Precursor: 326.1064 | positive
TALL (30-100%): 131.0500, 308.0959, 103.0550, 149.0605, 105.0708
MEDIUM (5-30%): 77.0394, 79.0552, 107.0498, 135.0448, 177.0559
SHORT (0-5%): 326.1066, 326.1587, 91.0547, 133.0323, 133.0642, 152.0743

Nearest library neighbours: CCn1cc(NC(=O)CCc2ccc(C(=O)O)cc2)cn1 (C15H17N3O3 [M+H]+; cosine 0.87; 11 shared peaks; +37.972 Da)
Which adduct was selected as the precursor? [M+H]+
Neutral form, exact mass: 325.0984
Which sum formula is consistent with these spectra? C15H19NO5S
What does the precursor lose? H2O (water) to 308.0959
Characteristic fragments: 91.0547 = benzyl/tropylium; 77.0394 = phenyl
Can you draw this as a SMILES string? CC1(NC(=O)CCc2ccc(C(=O)O)cc2)CCS(=O)(=O)C1
MS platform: Bruker timsTOF Pro 2
Which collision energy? stepped 20/40/60 eV
